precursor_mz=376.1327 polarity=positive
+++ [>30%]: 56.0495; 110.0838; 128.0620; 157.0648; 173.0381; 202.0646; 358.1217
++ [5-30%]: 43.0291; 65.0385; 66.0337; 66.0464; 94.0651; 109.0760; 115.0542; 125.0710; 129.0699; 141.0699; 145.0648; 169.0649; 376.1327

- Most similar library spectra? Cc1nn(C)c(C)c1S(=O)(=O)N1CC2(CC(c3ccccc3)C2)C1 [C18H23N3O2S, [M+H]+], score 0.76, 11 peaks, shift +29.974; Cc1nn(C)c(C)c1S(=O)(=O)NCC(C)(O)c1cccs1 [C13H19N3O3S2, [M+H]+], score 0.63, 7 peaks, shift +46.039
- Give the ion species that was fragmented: [M+H]+
- Determine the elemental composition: C18H21N3O4S
- Write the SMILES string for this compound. c1cccc2c1C1(CCN(S(=O)(=O)c3c(C)nn(C)c3C)CC1)OC2=O
- Instrument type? Orbitrap ID-X, MSn scans merged into one pseudo-MS2
- Collision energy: merged NCE 20/30/40/60
